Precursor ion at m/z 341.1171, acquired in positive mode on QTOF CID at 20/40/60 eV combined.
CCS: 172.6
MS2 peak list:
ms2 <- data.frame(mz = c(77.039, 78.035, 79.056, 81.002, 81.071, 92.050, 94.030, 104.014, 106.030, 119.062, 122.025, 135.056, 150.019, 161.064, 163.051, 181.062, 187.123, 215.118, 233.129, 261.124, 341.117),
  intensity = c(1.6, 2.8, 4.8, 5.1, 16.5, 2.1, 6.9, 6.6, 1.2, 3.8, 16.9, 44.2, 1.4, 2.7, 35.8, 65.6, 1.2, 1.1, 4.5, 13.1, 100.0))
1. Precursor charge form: [M+H]+
2. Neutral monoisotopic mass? 340.1093
3. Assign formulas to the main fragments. 261.124 C14H17N2O3+, 181.062 C8H9N2O3+, 163.051 C8H7N2O2+, 135.056 C7H7N2O+, 122.025 C6H4NO2+, 104.014 C6H2NO+, 94.030 C5H4NO+, 81.071 C6H9+
4. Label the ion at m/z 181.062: C8H9N2O3+
5. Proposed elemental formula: C15H20N2O5S
6. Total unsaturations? 7
7. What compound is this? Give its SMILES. CN(C(=O)c1cccc(C(=O)O)n1)C1CCCCC1S(C)(=O)=O
